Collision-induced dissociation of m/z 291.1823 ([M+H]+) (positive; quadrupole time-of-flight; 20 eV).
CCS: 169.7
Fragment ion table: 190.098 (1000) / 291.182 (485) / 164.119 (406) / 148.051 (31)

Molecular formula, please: C15H22N4O2. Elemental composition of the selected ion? C15H23N4O2+. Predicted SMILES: C(NC(=O)Nc1cccnc1N1CCCC1)C1CCCO1.
